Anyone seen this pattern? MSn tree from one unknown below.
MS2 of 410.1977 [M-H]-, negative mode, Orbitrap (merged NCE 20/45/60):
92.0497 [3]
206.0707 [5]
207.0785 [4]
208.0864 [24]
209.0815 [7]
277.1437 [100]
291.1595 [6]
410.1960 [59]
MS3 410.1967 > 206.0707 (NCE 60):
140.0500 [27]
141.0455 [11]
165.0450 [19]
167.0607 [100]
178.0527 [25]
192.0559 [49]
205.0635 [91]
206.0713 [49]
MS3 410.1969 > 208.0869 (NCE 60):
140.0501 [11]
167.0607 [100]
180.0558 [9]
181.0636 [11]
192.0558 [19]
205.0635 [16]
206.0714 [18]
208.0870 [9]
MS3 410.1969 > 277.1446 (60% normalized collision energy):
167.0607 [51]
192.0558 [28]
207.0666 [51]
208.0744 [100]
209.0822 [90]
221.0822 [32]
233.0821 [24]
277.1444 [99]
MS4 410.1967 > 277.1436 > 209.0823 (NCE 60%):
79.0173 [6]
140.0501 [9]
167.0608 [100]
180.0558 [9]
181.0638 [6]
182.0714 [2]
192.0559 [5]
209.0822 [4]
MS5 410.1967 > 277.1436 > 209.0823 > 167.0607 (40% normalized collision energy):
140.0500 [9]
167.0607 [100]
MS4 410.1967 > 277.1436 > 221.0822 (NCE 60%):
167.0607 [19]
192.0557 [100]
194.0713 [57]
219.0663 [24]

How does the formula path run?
C25H24N5O- -(C12H14N2O)-> C13H10N3-
C25H24N5O- -(C8H7NO)-> C17H17N4-
{"formula": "C25H25N5O", "smiles": "O=C(Cn1cc(-c2ccccc2)c2ncnc(N3CCCCC3)c21)Nc1ccccc1", "name": "N-PHENYL-2-[7-PHENYL-4-(PIPERIDIN-1-YL)-5H-PYRROLO[3,2-D]PYRIMIDIN-5-YL]ACETAMIDE"}
